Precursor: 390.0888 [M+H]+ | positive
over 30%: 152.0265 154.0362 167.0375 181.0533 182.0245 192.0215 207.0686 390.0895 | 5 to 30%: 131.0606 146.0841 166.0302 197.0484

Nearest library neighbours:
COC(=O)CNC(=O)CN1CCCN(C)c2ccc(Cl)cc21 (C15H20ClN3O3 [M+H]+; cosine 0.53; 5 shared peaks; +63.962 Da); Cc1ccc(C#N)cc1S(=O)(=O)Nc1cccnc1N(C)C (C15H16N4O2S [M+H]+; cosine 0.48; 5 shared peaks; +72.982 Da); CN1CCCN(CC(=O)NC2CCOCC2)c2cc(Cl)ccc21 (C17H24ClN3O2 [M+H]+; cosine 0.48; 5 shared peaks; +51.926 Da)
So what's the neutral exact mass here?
389.0810
Top-ranked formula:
C18H17Cl2N5O
SMILES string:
Cc1c(C(=O)Nc2cccc(Cl)c2N(C)C)nnn1-c1ccccc1Cl
MS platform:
Bruker timsTOF Pro 2
CE:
stepped 20/40/60 eV
Collision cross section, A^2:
191.6
